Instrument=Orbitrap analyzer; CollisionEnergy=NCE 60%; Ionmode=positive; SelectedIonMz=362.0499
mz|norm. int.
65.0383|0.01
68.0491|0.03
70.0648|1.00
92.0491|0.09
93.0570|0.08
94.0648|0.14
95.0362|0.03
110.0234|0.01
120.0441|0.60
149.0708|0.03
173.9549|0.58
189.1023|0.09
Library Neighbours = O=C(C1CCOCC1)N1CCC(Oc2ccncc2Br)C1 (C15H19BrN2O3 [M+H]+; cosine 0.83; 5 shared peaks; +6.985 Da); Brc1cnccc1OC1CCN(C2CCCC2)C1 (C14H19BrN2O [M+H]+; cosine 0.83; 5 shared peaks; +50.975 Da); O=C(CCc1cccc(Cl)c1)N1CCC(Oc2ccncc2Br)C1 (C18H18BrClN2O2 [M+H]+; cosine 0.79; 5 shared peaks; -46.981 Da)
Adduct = [M+H]+
Formula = C16H16BrN3O2
Fragments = 189.1023 C11H13N2O+, 173.9549 C5H5BrNO+, 149.0708 C8H9N2O+, 120.0441 C7H6NO+, 94.0648 C6H8N+, 93.0570 C6H7N+, 92.0491 C6H6N+, 70.0648 C4H8N+
Smiles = n1cccc(CC(=O)N2CCC(Oc3ccncc3Br)C2)c1
